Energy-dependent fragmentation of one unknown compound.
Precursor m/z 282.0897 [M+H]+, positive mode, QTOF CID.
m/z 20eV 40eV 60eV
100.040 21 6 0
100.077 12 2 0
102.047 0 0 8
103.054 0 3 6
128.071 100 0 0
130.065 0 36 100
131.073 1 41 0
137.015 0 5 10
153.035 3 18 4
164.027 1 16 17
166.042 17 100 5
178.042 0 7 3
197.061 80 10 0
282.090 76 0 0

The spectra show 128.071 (C6H10NO2+) as the strongest signal at low energy, with 130.065 (C9H8N+) taking its place at high energy.
{"fragments": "197.061 C13H9O2+, 166.042 C9H9ClN+, 164.027 C9H7ClN+, 131.073 C9H9N+, 130.065 C9H8N+, 128.071 C6H10NO2+, 100.077 C5H10NO+, 100.040 C4H6NO2+", "formula": "C14H16ClNO3", "smiles": "O1CCC(N2CCOC(c3ccc(Cl)cc3)C2)C1=O", "name": "3-[2-(4-chlorophenyl)morpholin-4-yl]oxolan-2-one"}
